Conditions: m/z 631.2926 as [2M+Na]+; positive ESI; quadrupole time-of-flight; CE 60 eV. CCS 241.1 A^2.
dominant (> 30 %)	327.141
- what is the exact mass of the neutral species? 304.1511
- What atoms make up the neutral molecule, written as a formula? C13H19F3N4O
